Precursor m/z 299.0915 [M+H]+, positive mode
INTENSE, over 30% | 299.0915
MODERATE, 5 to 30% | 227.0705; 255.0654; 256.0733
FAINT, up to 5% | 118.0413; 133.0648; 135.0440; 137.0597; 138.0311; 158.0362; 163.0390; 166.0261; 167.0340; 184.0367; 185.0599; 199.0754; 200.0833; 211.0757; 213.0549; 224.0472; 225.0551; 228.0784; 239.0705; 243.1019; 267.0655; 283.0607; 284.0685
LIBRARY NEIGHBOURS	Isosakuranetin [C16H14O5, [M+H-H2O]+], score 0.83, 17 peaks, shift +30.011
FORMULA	C17H14O5
PRECURSOR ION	C17H15O5+
FRAGMENTS	284.0685 C16H12O5+; 283.0607 C16H11O5+; 256.0733 C15H12O4+; 255.0654 C15H11O4+; 227.0705 C14H11O3+
NEUTRAL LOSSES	CH3 (a methyl radical) to 284.0685
SMILES	COc1ccc(-c2coc3cc(OC)cc(O)c3c2=O)cc1
INSTRUMENT	Orbitrap ID-X
COLLISION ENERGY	merged NCE 20/60
